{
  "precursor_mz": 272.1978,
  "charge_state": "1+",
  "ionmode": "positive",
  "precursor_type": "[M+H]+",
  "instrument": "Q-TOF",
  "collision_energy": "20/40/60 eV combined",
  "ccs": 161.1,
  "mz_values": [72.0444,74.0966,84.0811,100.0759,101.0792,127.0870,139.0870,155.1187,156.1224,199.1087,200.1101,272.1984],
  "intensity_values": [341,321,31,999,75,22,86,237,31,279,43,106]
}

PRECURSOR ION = C13H26N3O3+
FRAGMENTS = 199.1087 C9H15N2O3+, 155.1187 C8H15N2O+, 139.0870 C7H11N2O+, 100.0759 C5H10NO+, 84.0811 C5H10N+, 74.0966 C4H12N+, 72.0444 C3H6NO+
FORMULA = C13H25N3O3
RDBE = 3
SMILES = CCN(CC)C(=O)NC1CCN(C(=O)COC)CC1
